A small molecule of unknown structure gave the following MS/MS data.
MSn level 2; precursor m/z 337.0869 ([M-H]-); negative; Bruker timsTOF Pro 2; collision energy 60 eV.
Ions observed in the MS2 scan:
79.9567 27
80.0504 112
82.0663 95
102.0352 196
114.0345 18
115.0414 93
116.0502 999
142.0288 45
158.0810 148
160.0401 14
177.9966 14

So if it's [M-H]-, the molecule itself is 337.0869 + 1.0073 = 338.0942 Da.
formula_candidates=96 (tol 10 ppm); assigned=C15H18N2O5S; error=+1.6 ppm; rdbe=8
Consistent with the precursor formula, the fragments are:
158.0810 C7H12NO3-, loss of C8H5NO2S
116.0502 C8H6N-, loss of C7H11NO5S
102.0352 C7H4N-, loss of C8H13NO5S
82.0663 C5H8N-, loss of C10H9NO5S
80.0504 C5H6N-, loss of C10H11NO5S
On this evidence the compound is 1-[(3-cyanophenyl)methanesulfonyl]-2-(methoxymethyl)pyrrolidine-2-carboxylic acid (C15H18N2O5S), SMILES COCC1(C(=O)O)CCCN1S(=O)(=O)Cc1cccc(C#N)c1.
